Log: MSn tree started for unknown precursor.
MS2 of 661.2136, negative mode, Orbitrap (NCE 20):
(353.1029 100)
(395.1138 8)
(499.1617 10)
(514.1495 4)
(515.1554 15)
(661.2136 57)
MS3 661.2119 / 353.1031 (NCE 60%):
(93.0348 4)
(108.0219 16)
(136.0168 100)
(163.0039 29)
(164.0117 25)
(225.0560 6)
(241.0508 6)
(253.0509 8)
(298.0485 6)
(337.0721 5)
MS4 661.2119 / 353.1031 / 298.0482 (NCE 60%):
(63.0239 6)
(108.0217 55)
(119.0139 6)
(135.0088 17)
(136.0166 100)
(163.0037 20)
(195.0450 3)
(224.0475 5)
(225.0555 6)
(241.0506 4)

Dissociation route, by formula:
C32H37O15-, minus C12H20O9 gives C20H17O6-
adduct	[M-H]-
formula	C32H38O15
class	Phenylpropanoids and polyketides > Flavonoids
name	Epimedoside A
smiles	CC(C)=CCc1c(OC2OC(CO)C(O)C(O)C2O)cc(O)c2c(=O)c(OC3OC(C)C(O)C(O)C3O)c(-c3ccc(O)cc3)oc12
